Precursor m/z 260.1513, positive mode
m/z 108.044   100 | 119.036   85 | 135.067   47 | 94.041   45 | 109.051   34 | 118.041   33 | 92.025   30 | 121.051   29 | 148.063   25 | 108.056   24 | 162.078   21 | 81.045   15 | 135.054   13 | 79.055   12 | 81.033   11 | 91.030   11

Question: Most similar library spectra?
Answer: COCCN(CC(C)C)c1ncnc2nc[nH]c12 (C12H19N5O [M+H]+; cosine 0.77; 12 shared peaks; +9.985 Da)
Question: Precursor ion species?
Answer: [M+H]+
Question: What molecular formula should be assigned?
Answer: C13H17N5O
Question: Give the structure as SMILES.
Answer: c1nc(N2CCOCC3(CCC3)C2)c2[nH]cnc2n1
Question: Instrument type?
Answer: Bruker timsTOF Pro 2
Question: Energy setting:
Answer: 60 eV
Question: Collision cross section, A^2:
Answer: 160.0
